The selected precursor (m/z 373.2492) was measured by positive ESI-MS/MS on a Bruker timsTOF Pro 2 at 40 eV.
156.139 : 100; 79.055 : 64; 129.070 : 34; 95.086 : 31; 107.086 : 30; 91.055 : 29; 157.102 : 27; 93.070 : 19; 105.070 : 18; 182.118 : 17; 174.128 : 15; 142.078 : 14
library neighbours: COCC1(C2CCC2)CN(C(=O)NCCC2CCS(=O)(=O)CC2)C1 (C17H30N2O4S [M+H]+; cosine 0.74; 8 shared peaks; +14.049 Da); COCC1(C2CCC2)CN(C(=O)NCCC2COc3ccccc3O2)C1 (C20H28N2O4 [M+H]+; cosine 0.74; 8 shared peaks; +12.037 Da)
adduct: [M+H]+
formula: C22H32N2O3
smiles: CCC1(CNC(=O)N2CC(COC)(C3CCC3)C2)OCCc2ccccc21
